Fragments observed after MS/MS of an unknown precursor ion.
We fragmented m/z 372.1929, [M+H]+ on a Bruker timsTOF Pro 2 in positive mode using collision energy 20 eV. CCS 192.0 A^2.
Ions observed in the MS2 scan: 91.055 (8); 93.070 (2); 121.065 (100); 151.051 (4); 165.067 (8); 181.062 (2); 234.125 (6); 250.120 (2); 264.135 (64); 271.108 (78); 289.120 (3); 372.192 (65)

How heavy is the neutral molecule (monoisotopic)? 371.1845
Parent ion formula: C20H26N3O4+
Write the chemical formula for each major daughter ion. 271.108 C15H15N2O3+, 264.135 C13H18N3O3+, 121.065 C8H9O+
Can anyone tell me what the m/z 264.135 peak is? C13H18N3O3+
What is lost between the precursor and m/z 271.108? C5H11NO
Which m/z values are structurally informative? 91.055 = benzyl/tropylium
Formula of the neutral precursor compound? C20H25N3O4
Count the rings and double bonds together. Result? 10
Which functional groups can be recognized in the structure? amide; methoxy; benzene ring; piperidine; pyrazole
Propose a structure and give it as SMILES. N1(C(=O)c2cc3n(n2)CCCO3)CCC(OCc2ccccc2OC)CC1
